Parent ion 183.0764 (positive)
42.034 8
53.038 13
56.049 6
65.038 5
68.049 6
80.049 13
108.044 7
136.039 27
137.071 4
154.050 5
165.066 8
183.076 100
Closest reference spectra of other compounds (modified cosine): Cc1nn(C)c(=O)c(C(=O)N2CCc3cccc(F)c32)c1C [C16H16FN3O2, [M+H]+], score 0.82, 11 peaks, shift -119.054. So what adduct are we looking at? [M+H]+. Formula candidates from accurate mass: C8H10N2O3 (-0.1 ppm), C6H12F2N2S (+1.1 ppm). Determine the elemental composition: C8H10N2O3. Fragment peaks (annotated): 165.066 C8H9N2O2+; 137.071 C7H9N2O+; 136.039 C7H6NO2+; 108.044 C6H6NO+. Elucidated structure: Cc1nn(C)c(=O)c(C(=O)O)c1C. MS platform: Orbitrap ID-X, MSn scans merged into one pseudo-MS2. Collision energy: merged NCE 15/20/40/45/60.
